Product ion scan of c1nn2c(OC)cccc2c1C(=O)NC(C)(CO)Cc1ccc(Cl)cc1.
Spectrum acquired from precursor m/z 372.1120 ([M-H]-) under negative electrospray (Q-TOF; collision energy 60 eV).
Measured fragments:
132.0329:100 147.0567:7 104.0371:6 105.0220:4
Collision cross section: 190.9
